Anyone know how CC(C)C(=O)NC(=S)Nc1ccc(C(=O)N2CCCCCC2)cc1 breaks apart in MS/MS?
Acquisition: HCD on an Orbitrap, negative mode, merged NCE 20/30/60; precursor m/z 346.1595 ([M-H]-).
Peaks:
41.9980 (11, CNO-), 57.9751 (10, CNS-), 86.0606 (100, C4H8NO-), 217.1338 (5, C13H17N2O-), 242.1290 (11), 287.1758 (14), 346.1591 (14, C18H24N3O2S-)
